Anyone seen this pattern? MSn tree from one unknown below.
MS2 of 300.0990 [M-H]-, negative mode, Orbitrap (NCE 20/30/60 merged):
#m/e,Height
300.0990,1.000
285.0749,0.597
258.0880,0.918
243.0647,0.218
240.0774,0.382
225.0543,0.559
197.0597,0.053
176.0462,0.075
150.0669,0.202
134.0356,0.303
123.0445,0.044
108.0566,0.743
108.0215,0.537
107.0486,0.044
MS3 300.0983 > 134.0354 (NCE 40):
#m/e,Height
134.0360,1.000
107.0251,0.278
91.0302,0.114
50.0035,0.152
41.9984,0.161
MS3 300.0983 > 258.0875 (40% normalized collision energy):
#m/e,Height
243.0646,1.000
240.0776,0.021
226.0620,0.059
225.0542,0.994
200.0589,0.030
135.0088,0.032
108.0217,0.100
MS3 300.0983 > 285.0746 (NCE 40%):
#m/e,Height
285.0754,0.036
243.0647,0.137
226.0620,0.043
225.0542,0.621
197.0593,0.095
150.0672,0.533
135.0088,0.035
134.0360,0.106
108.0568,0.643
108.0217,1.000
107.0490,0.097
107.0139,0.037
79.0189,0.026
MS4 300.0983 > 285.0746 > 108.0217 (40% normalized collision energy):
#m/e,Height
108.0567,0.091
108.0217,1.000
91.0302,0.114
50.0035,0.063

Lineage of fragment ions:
C15H14N3O4- -(C2H2O)-> C13H12N3O3-
C15H14N3O4- -(CH3)-> C14H11N3O4-
- From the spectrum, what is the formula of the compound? C15H15N3O4
- SMILES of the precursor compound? O(c1ccc(OC)cc1C(N)=O)c1ncccc1NC(C)=O
